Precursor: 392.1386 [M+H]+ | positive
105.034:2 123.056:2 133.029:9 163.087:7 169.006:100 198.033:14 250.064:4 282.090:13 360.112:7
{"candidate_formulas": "C19H22ClN3O4 (+3.7 ppm), C15H26ClF3NO3P (+5.7 ppm), C12H19F2N9O2S (-9.5 ppm); 124 CHNOPSFCl formulas within 10 ppm", "formula": "C19H22ClN3O4", "fragments": "360.112 C18H19ClN3O3+, 282.090 C14H17ClNO3+, 250.064 C13H13ClNO2+, 198.033 C9H9ClNO2+, 169.006 C8H6ClO2+, 163.087 C9H11N2O+, 133.029 C8H5O2+", "smiles": "COC1(c2nc(C3CC3)no2)CCN(Cc2cccc(C(=O)O)c2Cl)CC1", "instrument": "Bruker timsTOF Pro 2", "collision_energy": "40 eV", "ccs": "196.5"}
